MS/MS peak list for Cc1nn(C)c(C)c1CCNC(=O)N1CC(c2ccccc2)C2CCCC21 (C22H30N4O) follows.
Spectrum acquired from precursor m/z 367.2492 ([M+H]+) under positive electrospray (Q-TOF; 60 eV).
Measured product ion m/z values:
s [>30%]: [91.055,129.070,137.108]
m [5-30%]: [77.039,95.050,105.070,115.055,117.070,122.084,127.055,132.045,141.070,143.086,157.101,180.114]
w [<5%]: [67.055,80.050,105.034,146.061]
